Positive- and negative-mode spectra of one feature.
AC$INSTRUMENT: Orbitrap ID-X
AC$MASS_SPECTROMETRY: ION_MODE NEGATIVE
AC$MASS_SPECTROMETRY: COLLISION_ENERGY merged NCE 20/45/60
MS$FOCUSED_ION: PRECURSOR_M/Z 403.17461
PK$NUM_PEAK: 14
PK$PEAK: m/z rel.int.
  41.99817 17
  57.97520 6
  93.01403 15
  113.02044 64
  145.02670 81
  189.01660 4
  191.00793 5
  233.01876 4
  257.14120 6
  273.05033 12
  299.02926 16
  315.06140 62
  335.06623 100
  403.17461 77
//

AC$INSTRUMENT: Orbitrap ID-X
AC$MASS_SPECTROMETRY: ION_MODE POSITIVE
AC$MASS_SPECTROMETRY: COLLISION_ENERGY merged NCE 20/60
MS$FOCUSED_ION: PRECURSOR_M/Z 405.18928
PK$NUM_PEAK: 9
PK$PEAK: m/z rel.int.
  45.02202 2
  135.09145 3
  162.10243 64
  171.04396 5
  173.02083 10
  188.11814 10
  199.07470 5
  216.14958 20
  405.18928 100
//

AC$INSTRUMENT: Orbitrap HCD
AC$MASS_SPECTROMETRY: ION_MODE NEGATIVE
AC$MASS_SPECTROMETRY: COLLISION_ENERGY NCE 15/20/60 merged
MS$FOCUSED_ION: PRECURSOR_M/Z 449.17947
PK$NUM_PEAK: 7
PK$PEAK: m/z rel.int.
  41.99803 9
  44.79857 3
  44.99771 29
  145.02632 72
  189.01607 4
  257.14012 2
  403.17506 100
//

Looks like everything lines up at 404.1819 from 403.17461 as [M-H]-, 404.1820 from 405.18928 as [M+H]+, 404.1813 from 449.17947 as [M+HCOO]- neutral.
Chemical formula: C21H23F3N4O. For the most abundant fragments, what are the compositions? from the [M+HCOO]- precursor, 403.17506 C21H22F3N4O-, 41.99803 CNO-. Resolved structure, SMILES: O=C(NC1CCN(c2cc3c(nn2)CCCC3)CC1)c1cccc(C(F)(F)F)c1.
